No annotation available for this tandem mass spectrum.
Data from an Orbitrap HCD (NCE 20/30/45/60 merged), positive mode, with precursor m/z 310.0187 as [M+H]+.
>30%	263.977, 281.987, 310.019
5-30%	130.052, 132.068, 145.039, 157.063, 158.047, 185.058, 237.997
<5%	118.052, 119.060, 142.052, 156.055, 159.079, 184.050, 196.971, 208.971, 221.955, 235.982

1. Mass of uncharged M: 309.0113
2. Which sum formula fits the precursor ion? C12H13BrN3O2+
3. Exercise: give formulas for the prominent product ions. 281.987 C10H9BrN3O2+; 263.977 C10H7BrN3O+; 185.058 C10H7N3O+
4. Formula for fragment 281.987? C10H9BrN3O2+
5. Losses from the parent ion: C2H4 (ethylene) to 281.987, C2H6O (ethanol) to 263.977
6. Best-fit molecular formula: C12H12BrN3O2
7. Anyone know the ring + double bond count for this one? 8
8. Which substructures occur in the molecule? ester, aniline nitrogen, benzene ring, pyrazole, aryl bromide
9. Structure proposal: CCOC(=O)c1cnn(-c2cccc(Br)c2)c1N
